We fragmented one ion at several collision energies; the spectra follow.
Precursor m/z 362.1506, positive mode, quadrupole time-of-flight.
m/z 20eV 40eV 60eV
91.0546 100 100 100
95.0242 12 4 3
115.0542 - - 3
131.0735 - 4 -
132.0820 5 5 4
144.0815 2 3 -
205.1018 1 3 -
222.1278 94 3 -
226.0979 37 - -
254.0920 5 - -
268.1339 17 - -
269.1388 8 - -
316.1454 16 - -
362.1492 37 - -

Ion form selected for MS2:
[M+H]+
Main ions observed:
316.1454 C20H18N3O+; 226.0979 C13H12N3O+; 95.0242 C4H3N2O+; 91.0546 C7H7+
Formula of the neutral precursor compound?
C21H19N3O3
Structure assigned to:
2-(1-benzyl-1H-pyrazole-4-amido)-2,3-dihydro-1H-indene-2-carboxylic acid
Structural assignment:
O=C(NC1(C(=O)O)Cc2ccccc2C1)c1cnn(Cc2ccccc2)c1
